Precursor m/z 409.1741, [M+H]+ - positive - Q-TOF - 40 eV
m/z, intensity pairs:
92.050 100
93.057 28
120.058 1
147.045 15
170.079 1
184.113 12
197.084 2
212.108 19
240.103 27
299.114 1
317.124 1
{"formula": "C21H23F3N2O3", "smiles": "Cc1cc(C(=O)N2CCCC2C(O)C(F)(F)F)cc(C)c1OCc1cccnc1", "name": "1-(1-{3,5-dimethyl-4-[(pyridin-3-yl)methoxy]benzoyl}pyrrolidin-2-yl)-2,2,2-trifluoroethan-1-ol"}
